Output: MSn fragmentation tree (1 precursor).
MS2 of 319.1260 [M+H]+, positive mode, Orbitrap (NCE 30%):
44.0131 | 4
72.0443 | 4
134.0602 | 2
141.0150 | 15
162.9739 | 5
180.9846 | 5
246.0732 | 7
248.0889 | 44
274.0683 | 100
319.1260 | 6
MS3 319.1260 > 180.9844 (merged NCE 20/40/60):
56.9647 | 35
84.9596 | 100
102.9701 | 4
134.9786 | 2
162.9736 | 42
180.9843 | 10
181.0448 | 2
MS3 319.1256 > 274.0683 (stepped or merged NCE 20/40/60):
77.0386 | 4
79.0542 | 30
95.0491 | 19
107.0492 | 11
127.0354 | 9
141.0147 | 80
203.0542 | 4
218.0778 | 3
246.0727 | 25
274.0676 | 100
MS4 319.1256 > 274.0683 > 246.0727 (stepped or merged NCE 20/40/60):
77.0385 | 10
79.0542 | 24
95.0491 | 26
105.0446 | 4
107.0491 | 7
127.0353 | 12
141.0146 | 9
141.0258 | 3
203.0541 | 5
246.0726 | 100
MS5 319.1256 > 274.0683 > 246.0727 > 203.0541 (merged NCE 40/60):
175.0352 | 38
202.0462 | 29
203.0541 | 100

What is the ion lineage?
C17H17F2N2O2+ -(C2H7N)-> C15H10F2NO2+ -(CO)-> C14H10F2NO+ -(C2H3O)-> C12H7F2N+
Formula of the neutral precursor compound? C17H16F2N2O2
Annotated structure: CCNC(=O)c1ccc(C)c(NC(=O)c2cccc(F)c2F)c1
